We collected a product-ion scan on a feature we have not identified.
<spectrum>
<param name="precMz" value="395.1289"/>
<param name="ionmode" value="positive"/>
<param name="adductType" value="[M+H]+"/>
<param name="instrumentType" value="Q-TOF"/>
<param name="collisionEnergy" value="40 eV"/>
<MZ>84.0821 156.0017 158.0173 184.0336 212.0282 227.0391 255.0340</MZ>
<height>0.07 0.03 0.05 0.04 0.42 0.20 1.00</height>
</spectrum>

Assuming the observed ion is [M+H]+, M is 395.1289 - 1.0073 = 394.1216 Da.
A 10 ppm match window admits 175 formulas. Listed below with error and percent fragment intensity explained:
C13H17F3N6O5 +0.9 ppm, 100%
C19H18N6O2S +1.1 ppm, 100%
C14H22N2O11 -1.9 ppm, 100%
C18H20ClFN4O3 +2.1 ppm, 100%
Fragments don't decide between C18H20ClFN4O3 and C14H22N2O11 here. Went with C18H20ClFN4O3 (+2.1 ppm, RDBE 10).
Fragment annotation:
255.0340 C11H9ClFN2O2+, loss of C7H12N2O
227.0391 C10H9ClFN2O+, loss of C8H12N2O2
212.0282 C10H8ClFNO+, loss of C8H13N3O2
158.0173 C7H6ClFN+, loss of C11H15N3O3
84.0821 C5H10N+, loss of C13H11ClFN3O3
Substructure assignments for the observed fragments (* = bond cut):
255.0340 *C(=O)NC1CCN(c2ccc(F)c(Cl)c2)C1=O
227.0391 *NC1CCN(c2ccc(F)c(Cl)c2)C1=O
212.0282 *C1CCN(c2ccc(F)c(Cl)c2)C1=O
158.0173 *CN(*)c1ccc(F)c(Cl)c1
Taken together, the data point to O=C1CN(C(=O)NC2CCN(c3ccc(F)c(Cl)c3)C2=O)CN1CC1CC1 (C18H20ClFN4O3).
